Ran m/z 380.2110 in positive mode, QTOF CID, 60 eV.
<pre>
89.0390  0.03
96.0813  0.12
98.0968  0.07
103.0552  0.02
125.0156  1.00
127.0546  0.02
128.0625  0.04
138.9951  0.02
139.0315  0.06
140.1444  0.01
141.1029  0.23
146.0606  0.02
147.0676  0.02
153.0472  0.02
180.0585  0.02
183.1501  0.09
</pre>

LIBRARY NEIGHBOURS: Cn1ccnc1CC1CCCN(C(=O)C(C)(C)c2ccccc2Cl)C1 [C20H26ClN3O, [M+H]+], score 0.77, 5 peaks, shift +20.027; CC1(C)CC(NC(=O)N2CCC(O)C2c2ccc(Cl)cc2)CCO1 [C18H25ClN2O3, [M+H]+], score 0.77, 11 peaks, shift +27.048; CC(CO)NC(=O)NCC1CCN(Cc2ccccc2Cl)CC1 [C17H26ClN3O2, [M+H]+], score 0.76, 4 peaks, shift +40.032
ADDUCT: [M+H]+
FORMULA: C20H30ClN3O2
FRAGMENTS: 183.1501 C10H19N2O+; 141.1029 C7H13N2O+; 125.0156 C7H6Cl+; 98.0968 C6H12N+; 96.0813 C6H10N+
DIAGNOSTIC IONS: 125.0156 = chlorobenzyl
SMILES: CC(C)N1CCCC(CNC(=O)N2CCC(O)C2c2ccc(Cl)cc2)C1
